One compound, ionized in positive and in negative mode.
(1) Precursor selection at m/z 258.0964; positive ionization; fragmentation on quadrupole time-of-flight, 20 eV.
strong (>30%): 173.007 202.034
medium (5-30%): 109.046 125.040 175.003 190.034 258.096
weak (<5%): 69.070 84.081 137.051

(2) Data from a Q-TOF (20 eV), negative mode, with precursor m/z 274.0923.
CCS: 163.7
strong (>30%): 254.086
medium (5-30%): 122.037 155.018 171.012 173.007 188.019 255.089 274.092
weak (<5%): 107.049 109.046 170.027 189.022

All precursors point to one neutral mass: 275.0997 from 258.0964 as [M+H-H2O]+, 275.0996 from 274.0923 as [M-H]-.
Q: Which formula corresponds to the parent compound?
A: C12H18FNO3S
Q: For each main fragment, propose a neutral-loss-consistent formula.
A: from the [M+H-H2O]+ precursor, 202.034 C8H9FNO2S+, 190.034 C7H9FNO2S+, 173.007 C7H6FO2S+, 109.046 C7H6F+, 69.070 C5H9+
Q: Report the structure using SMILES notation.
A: S(=O)(=O)(NCC(O)CCC)c1ccc(C)cc1F
